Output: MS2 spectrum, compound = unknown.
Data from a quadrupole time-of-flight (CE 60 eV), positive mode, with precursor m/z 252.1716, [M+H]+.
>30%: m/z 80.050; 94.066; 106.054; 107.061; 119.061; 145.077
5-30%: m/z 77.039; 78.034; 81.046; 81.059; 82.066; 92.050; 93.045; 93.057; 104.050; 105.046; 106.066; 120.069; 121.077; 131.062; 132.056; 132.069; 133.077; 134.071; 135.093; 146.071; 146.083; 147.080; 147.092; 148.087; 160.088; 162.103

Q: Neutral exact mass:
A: 251.1634
Q: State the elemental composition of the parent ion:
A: C13H22N3O2+
Q: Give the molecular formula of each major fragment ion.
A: 119.061 C7H7N2+; 107.061 C6H7N2+; 80.050 C5H6N+
Q: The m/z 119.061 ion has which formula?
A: C7H7N2+
Q: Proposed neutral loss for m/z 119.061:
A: C6H15NO2
Q: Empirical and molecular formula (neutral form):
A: C13H21N3O2
Q: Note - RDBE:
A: 5
Q: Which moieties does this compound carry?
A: alcohol, methoxy, pyrimidine
Q: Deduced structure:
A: COCc1nc(C)cc(N(CC(C)O)C2CC2)n1
